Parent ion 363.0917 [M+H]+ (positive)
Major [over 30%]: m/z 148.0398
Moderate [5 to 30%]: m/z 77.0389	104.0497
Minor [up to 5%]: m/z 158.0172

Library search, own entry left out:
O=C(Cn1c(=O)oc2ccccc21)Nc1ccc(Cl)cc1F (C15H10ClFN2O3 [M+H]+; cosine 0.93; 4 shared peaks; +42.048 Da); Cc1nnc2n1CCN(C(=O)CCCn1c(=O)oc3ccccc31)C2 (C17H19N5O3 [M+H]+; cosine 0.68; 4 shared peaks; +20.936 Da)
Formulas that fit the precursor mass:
C18H16ClFN2O3 (+3.0 ppm), C13H21F3O4S2 (+3.0 ppm), C13H18F4O5S (+9.2 ppm); 132 CHNOPSFCl formulas within 10 ppm
Molecular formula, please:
C18H16ClFN2O3
The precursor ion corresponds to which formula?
C18H17ClFN2O3+
Name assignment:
N-(2-chloro-4-fluorophenyl)-2-(2-oxo-2,3-dihydro-1,3-benzoxazol-3-yl)-N-(propan-2-yl)acetamide
Any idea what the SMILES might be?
CC(C)N(C(=O)Cn1c(=O)oc2ccccc21)c1ccc(F)cc1Cl
Instrument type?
Bruker timsTOF Pro 2
Energy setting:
40 eV
CCS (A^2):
174.7
